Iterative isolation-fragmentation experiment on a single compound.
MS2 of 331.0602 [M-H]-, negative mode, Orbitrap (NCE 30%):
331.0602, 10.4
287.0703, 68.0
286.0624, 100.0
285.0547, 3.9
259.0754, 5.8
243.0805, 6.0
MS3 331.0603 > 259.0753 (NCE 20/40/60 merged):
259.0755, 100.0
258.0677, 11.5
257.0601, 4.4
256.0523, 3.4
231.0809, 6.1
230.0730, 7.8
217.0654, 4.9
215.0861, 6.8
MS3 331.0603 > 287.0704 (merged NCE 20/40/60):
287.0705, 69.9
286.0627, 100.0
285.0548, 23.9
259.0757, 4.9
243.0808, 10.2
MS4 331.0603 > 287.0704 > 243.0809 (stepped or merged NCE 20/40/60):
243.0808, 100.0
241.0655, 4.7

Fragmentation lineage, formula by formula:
C20H11O5- -(C2O3)-> C18H11O2-
C20H11O5- -(CO2)-> C19H11O3- -(CO2)-> C18H11O-
Formula: C20H12O5. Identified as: fluorescein. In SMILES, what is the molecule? O=C1OC2(c3ccc(O)cc3Oc3cc(O)ccc32)c2ccccc21.
